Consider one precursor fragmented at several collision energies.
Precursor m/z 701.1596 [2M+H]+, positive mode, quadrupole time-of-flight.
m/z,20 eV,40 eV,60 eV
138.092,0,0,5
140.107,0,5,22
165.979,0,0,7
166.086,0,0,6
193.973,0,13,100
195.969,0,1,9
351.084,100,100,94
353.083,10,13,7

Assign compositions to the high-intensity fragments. 193.973 C8H4NOS2+, 140.107 C8H14NO+
Predicted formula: C16H18N2O3S2
Structure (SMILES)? c1(-c2cccs2)ncc(C(=O)N2CCCCC2CCC(=O)O)s1
